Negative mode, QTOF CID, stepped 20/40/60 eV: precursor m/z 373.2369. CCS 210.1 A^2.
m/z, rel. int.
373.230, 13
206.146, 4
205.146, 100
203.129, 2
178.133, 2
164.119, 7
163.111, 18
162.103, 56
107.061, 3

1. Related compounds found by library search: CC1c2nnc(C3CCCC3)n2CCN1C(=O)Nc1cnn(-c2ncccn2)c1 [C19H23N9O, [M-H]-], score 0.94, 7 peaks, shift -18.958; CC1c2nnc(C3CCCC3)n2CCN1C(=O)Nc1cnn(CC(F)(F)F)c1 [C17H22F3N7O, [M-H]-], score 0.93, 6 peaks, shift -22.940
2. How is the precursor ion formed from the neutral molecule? [M-H]-
3. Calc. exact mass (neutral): 374.2430
4. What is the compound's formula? C19H30N6O2
5. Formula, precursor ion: C19H29N6O2-
6. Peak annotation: 205.146 C11H17N4-; 164.119 C9H14N3-; 162.103 C9H12N3-
7. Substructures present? lactam; urea
8. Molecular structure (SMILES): CC1c2nnc(C3CCCC3)n2CCN1C(=O)NCCCN1CCCC1=O
